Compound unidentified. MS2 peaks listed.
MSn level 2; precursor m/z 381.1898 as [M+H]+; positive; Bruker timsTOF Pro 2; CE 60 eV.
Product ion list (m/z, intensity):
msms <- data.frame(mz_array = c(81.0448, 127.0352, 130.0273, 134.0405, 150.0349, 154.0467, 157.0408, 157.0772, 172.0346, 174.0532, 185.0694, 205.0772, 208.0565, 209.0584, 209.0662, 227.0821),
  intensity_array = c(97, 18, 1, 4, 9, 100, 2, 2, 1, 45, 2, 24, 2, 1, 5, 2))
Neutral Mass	380.1824
Precursor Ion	C19H24F3N4O+
Fragments	174.0532 C8H7F3N+; 154.0467 C8H6F2N+; 81.0448 C4H5N2+
Formula	C19H23F3N4O
Rdbe	9
Groups	lactam; secondary amine; benzene ring; pyrazole; trifluoromethyl
Smiles	CC(C)(C)n1cc(CNC2CCN(c3ccccc3C(F)(F)F)C2=O)cn1
